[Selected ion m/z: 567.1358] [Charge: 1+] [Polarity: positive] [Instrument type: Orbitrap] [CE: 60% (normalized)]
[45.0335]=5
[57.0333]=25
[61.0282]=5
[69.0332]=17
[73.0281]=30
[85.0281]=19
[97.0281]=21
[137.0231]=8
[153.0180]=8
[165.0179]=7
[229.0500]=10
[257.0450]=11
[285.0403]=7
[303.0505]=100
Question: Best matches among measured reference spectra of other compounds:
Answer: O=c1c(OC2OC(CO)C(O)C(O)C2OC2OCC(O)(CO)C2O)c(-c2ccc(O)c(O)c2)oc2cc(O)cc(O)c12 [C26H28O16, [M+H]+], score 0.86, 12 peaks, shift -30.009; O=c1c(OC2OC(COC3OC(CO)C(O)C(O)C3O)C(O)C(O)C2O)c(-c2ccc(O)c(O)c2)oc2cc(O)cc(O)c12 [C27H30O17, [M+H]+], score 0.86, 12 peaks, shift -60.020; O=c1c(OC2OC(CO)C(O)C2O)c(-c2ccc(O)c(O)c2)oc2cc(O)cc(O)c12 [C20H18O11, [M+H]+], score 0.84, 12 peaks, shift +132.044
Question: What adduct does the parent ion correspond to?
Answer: [M+H]+
Question: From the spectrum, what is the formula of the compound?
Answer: C25H26O15
Question: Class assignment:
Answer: Flavonoid glycosides
Question: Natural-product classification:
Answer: Shikimates and Phenylpropanoids > Flavonoids
Question: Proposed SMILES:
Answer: O=c1c(OC2OC(CO)C(O)C2OC2OCC(O)C(O)C2O)c(-c2ccc(O)c(O)c2)oc2cc(O)cc(O)c12
Question: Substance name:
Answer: Quercetin 3-xylosyl-(1->2)-alpha-L-arabinofuranoside
